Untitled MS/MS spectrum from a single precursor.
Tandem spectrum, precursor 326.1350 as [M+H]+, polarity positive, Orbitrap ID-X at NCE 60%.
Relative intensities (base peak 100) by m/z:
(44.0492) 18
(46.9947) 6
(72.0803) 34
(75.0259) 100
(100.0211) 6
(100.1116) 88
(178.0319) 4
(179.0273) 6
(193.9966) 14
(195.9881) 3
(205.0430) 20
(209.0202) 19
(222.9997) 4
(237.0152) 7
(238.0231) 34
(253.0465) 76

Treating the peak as [M+H]+ leaves a neutral of 326.1350 - 1.0073 = 325.1277 Da.
With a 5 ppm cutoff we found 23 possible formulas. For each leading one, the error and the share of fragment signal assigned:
C13H25FNO3PS +0.1 ppm, 97%
C14H25ClFNO2S -0.4 ppm, 98%
C15H23N3OS2 -1.6 ppm, 100%
C12H24NO7P -4.0 ppm, 67%
Candidate C15H23N3OS2 preferred (-1.6 ppm, RDBE 6); candidates such as C14H25ClFNO2S achieve the same coverage only with more heteroatom kinds.
My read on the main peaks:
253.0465 C11H13N2OS2+, loss of diethylamine (C4H11N)
238.0231 C10H10N2OS2+, loss of C5H14N
209.0202 C9H9N2S2+, loss of C6H15NO
205.0430 C10H9N2OS+, loss of C5H15NS
100.1116 C6H14N+, loss of C9H10N2OS2
72.0803 C4H10N+, loss of C11H14N2OS2
44.0492 C2H6N+, loss of C13H18N2OS2
Which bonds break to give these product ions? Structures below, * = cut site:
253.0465 *CCOc1nc(SC)nc2sc(C)c(C)c12
238.0231 *COc1nc(SC)nc2sc(C)c(C)c12
209.0202 *c1nc(SC)nc2sc(C)c(C)c12
205.0430 *CCOc1nc(*)nc2sc(C)c(C)c12
Verdict: CCN(CC)CCOc1nc(SC)nc2sc(C)c(C)c12 (formula C15H23N3OS2).
